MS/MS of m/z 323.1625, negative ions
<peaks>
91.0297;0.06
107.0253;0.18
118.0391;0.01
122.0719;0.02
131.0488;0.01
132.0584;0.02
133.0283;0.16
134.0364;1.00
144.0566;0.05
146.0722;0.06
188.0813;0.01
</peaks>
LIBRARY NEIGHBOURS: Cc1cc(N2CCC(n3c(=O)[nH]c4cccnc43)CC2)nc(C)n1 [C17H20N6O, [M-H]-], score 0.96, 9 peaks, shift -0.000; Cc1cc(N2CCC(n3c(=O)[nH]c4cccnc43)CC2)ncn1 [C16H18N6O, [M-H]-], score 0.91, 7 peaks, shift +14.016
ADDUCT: [M-H]-
NEUTRAL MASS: 324.1699
CANDIDATE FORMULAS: C17H20N6O (-0.3 ppm), C16H33ClS2 (-4.5 ppm), C10H25N6O4P (+7.1 ppm), C21H24O3 (-8.5 ppm), C9H21FN8O4 (+8.6 ppm); 34 CHNOPSFCl formulas within 10 ppm
FORMULA: C17H20N6O
FRAGMENTS: 146.0722 C8H8N3-, 144.0566 C8H6N3-, 134.0364 C6H4N3O-, 91.0297 C5H3N2-
SMILES: CCc1cc(N2CCC(n3c(=O)[nH]c4cccnc43)CC2)ncn1
INSTRUMENT: Bruker timsTOF Pro 2
COLLISION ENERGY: 60 eV
CCS: 186.7
